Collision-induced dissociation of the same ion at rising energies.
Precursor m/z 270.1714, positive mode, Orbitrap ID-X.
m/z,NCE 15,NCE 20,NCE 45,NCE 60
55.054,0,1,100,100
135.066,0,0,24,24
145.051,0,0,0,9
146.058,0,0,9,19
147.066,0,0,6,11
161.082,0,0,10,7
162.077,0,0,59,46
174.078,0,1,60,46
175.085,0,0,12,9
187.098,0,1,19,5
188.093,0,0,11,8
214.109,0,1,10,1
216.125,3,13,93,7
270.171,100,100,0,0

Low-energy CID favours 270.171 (C15H20N5+), whereas high-energy CID favours 55.054 (C4H7+).
What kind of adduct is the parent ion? [M+H]+. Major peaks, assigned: 216.125 C11H14N5+; 214.109 C11H12N5+; 188.093 C9H10N5+; 175.085 C8H9N5+; 174.078 C8H8N5+; 162.077 C7H8N5+; 147.066 C7H7N4+; 146.058 C7H6N4+. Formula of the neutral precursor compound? C15H19N5. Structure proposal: Nc1ccc2c(N(CC3CC3)CC3CC3)ncnc2n1.
